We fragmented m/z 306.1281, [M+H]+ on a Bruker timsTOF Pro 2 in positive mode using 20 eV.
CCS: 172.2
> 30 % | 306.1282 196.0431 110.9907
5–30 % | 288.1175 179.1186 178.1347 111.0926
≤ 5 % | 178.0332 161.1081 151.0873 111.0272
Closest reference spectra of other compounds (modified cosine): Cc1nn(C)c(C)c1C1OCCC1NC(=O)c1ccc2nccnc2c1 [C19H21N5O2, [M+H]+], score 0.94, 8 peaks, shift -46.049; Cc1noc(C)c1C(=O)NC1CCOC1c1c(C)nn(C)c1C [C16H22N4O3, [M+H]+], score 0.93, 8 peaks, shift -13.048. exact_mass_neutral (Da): 305.1198. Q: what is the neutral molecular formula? C15H19N3O2S. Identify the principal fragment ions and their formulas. 288.1175 C15H18N3OS+, 196.0431 C9H10NO2S+, 179.1186 C10H15N2O+, 178.1347 C10H16N3+, 161.1081 C10H13N2+, 111.0926 C6H11N2+, 110.9907 C5H3OS+. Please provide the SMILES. Cc1nn(C)c(C)c1C1OCCC1NC(=O)c1ccsc1.
